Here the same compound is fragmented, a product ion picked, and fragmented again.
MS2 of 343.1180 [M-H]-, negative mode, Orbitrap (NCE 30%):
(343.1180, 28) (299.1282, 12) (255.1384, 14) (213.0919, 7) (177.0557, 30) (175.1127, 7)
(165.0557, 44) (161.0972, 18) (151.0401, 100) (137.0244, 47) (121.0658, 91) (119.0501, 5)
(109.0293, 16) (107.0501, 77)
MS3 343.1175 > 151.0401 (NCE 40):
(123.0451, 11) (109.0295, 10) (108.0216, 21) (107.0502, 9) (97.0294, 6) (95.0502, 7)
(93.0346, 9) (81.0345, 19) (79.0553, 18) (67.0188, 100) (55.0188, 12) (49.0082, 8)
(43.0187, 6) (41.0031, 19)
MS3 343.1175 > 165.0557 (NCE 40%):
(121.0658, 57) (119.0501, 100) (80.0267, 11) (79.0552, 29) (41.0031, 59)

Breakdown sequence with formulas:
C19H19O6- -(C11H12O3)-> C8H7O3-
C19H19O6- -(C10H10O3)-> C9H9O3-
- Chemical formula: C19H20O6
- Compound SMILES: C12=C3CCCC1C1(CC(c4ccoc4)OC1=O)C(C)CC2(O)OC3=O
